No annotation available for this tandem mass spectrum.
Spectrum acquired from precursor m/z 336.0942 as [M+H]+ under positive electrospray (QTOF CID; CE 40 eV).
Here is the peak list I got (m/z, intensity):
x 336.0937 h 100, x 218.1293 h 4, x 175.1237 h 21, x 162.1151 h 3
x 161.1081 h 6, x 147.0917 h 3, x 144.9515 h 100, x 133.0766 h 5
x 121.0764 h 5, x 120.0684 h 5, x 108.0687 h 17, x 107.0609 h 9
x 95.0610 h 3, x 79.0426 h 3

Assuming [M+H]+, subtracting the adduct gives 336.0942 - 1.0073 = 335.0869 Da for the neutral.
Taking C16H18ClN3OS from the 82 candidates at 10 ppm (+3.0 ppm error, RDBE 9).
Assign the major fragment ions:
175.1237 C11H15N2+, loss of C5H4ClNOS
161.1081 C10H13N2+, loss of C6H6ClNOS
144.9515 C5H2ClOS+, loss of C11H17N3
121.0764 C7H9N2+, loss of C9H10ClNOS
120.0684 C7H8N2+, loss of C9H11ClNOS
108.0687 C6H8N2+, loss of C10H11ClNOS
107.0609 C6H7N2+, loss of C10H12ClNOS
Bond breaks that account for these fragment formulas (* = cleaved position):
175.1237 *CC1CCN(c2ccncc2)CC1
161.1081 *C1CCN(c2ccncc2)CC1
144.9515 *C(=O)c1ccc(Cl)s1
Spectrum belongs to 5-chloro-N-{[1-(pyridin-4-yl)piperidin-4-yl]methyl}thiophene-2-carboxamide (C16H18ClN3OS); structure given as O=C(NCC1CCN(c2ccncc2)CC1)c1ccc(Cl)s1.
